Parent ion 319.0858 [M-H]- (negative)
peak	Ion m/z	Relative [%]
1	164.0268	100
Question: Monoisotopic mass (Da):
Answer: 320.0928
Question: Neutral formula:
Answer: C16H17ClN2O3
Question: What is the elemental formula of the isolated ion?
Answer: C16H16ClN2O3-
Question: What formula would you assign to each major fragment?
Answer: 164.0268 C9H7ClN-
Question: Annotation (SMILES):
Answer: Cn1c(C(=O)N2CCC(C)(C(=O)O)C2)c(Cl)c2ccccc21
Question: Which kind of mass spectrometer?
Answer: Bruker timsTOF Pro 2
Question: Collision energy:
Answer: 40 eV
Question: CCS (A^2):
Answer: 175.2
